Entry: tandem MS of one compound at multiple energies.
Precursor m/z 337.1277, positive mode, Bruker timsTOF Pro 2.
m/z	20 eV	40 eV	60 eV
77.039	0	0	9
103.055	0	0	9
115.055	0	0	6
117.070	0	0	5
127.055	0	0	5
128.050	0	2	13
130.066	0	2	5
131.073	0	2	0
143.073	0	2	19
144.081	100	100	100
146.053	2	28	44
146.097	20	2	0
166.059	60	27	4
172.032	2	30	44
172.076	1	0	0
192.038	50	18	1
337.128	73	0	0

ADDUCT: [M+H]+
FRAGMENTS: 192.038 C6H5F3N3O+; 172.032 C6H4F2N3O+; 166.059 C5H7F3N3+; 146.097 C10H12N+; 146.053 C5H6F2N3+; 144.081 C10H10N+
FORMULA: C16H15F3N4O
SMILES: Cn1nc(C(F)(F)F)cc1NC(=O)Cc1cn(C)c2ccccc12
